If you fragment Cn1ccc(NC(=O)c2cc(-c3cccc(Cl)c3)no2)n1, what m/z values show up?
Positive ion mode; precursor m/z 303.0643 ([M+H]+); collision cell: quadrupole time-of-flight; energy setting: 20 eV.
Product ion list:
98.072	143	C4H8N3+
124.051	209	C5H6N3O+
148.051	999
178.006	618	C9H5ClNO+
180.021	35	C9H7ClNO+
233.059	23
275.071	51	C13H12ClN4O+
285.054	140	C14H10ClN4O+
303.065	656	C14H12ClN4O2+
